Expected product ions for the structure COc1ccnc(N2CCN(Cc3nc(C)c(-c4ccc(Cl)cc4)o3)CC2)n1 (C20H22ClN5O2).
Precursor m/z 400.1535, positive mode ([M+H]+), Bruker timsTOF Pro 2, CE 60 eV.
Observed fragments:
178.098,33 "C9H12N3O+"
152.083,18
137.016,100
126.067,3 "C5H8N3O+"
109.040,5 "C5H5N2O+"
102.047,17
101.039,10
